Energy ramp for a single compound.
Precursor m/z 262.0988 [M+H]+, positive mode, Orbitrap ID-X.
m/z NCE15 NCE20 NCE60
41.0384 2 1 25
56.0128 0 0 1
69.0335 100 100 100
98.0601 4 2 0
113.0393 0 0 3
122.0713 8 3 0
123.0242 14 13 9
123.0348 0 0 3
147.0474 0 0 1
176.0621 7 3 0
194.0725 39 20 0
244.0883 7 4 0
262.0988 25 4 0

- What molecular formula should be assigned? C13H12FN3O2
- Structure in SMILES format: O=C(NCc1noc(-c2ccc(F)cc2)n1)C1CC1
- Record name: N-{[5-(4-fluorophenyl)-1,2,4-oxadiazol-3-yl]methyl}cyclopropanecarboxamide
